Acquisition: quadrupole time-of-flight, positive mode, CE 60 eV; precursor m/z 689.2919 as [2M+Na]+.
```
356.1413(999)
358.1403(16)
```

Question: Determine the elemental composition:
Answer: C17H23N3O2S
